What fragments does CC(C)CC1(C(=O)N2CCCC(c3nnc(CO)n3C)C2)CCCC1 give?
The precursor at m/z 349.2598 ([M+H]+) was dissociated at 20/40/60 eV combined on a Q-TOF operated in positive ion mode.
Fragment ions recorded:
69.0708 (22, C5H9+), 83.0862 (63, C6H11+), 125.1332 (180, C9H17+), 140.0825 (39, C6H10N3O+), 168.1141 (237, C8H14N3O+), 197.1406 (513, C9H17N4O+), 349.2605 (999, C19H33N4O2+)
